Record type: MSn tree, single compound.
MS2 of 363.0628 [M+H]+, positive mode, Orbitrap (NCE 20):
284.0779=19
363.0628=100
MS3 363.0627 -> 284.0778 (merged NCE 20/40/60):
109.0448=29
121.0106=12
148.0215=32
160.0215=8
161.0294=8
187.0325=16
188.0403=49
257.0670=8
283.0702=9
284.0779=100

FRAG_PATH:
C17H16FN2O2S2+ -(CH3O2S)-> C16H13FN2S+
Which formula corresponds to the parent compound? C17H15FN2O2S2. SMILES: CS(=O)(=O)Nc1ccc(-c2csc(Cc3ccc(F)cc3)n2)cc1.
